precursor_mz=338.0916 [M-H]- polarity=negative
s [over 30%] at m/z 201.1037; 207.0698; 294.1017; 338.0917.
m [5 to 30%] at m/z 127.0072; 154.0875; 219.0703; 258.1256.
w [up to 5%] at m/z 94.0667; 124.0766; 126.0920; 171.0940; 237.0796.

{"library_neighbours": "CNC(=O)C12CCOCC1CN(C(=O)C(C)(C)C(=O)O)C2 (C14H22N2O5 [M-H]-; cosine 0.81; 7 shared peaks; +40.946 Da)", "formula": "C15H18ClN3O4", "fragments": "294.1017 C14H17ClN3O2-, 258.1256 C14H16N3O2-, 207.0698 C11H12ClN2-, 201.1037 C12H13N2O-, 127.0072 C5H4ClN2-", "smiles": "CNC(=O)C12CCOCC1CN(c1ncc(C(=O)O)cc1Cl)C2", "name": "6-[(3aR,7aR)-7a-(methylcarbamoyl)-octahydropyrano[3,4-c]pyrrol-2-yl]-5-chloropyridine-3-carboxylic acid", "instrument": "Bruker timsTOF Pro 2", "collision_energy": "stepped 20/40/60 eV", "ccs": "182.5"}
